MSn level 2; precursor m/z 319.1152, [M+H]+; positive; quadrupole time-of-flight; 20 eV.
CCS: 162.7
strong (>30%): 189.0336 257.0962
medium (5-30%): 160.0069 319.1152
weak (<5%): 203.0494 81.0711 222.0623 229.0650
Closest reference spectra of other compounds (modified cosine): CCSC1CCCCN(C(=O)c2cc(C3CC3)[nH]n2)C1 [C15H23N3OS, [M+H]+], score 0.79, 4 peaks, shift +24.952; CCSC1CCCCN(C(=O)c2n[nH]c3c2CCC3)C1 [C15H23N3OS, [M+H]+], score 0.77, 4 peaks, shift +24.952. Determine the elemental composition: C13H22N2O3S2. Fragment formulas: 257.0962 C11H17N2O3S+; 203.0494 C7H11N2O3S+; 189.0336 C6H9N2O3S+; 160.0069 C5H6NO3S+; 81.0711 C6H9+. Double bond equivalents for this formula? 4. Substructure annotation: sulfonamide; thioether. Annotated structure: CCSC1CCCCN(S(=O)(=O)c2c(C)noc2C)C1.
